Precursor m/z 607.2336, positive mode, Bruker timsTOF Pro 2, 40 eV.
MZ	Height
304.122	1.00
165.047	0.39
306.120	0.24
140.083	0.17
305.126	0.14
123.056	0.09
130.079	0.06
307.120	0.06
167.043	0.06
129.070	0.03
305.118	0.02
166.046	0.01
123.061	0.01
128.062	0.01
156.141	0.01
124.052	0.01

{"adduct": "[2M+H]+", "formula": "C16H18ClN3O", "smiles": "CCn1cc(C(=O)NC2CC(c3ccccc3Cl)C2)cn1"}
